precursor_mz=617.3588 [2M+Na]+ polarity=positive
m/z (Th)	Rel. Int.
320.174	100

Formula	C18H23N3O
Instrument	Bruker timsTOF Pro 2
Collision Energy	20/40/60 eV combined
Ccs	249.7
